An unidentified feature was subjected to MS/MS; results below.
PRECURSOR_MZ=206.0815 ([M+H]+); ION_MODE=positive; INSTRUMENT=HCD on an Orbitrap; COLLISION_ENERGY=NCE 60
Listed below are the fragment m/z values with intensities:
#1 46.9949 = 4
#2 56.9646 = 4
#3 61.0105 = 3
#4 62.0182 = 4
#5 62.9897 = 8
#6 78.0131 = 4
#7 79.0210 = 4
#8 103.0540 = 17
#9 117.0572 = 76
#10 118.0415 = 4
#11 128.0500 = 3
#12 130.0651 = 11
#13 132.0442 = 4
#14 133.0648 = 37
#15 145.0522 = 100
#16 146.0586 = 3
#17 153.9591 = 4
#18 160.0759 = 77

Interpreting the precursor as [M+H]+ gives M = 206.0815 - 1.0073, i.e. 205.0742 Da.
Within 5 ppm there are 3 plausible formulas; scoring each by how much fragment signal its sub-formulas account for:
C11H11NO3 +1.6 ppm, 90%
C9H13F2NS +2.7 ppm, 3%
C8H12FNO4 -4.0 ppm, 1%
C9H13F2NS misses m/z 145.0522; C11H11NO3 gets it as C9H7NO+.
Taking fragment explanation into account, C11H11NO3 ranks highest (+1.6 ppm; RDBE 7).
Annotated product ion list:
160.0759 C10H10NO+, loss of formic acid (or H2O + CO) (CH2O2)
145.0522 C9H7NO+, loss of C2H5O2
132.0442 C8H6NO+, loss of C3H6O2 (methyl acetate or propionic acid)
130.0651 C9H8N+, loss of C2H4O3; indolylmethyl (quinolinium)
128.0500 C9H6N+, loss of C2H6O3
117.0572 C8H7N+, loss of C3H5O3
From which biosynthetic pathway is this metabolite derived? Alkaloids > Tryptophan alkaloids > Simple indole alkaloids
Anyone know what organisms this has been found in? Solanum lycopersicum
Assigned: 5-Methoxyindole-3-acetic acid / C11H11NO3 / OC(=O)Cc1c[nH]c2ccc(OC)cc12
